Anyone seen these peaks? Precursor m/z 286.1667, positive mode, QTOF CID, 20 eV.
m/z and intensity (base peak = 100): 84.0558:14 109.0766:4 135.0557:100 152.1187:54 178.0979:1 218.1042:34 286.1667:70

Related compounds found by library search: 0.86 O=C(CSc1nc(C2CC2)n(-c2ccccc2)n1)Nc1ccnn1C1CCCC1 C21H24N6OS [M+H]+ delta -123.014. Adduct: [M+H]+. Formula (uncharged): C15H19N5O. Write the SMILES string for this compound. O=C(NCc1ccncc1)Nc1ccnn1C1CCCC1.
